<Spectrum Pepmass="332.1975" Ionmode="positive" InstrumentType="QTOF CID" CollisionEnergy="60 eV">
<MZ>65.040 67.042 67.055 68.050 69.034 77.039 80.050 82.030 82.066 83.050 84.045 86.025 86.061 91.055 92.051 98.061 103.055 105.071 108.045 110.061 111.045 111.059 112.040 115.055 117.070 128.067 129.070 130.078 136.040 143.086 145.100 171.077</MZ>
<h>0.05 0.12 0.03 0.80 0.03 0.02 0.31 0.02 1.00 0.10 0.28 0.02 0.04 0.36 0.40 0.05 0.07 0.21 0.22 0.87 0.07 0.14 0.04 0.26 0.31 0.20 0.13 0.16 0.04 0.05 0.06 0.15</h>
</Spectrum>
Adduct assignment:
[M+H]+
For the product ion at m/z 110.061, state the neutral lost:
C12H18N2O2
What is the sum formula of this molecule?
C18H25N3O3
Structural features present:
amide, alcohol, urea, benzene ring, pyrrolidine
Which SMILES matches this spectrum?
NC(=O)CC1CN(C(=O)NCCC2(c3ccccc3)CC2)CC1O
Compound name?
rac-(3R,4S)-3-(carbamoylmethyl)-4-hydroxy-N-[2-(1-phenylcyclopropyl)ethyl]pyrrolidine-1-carboxamide
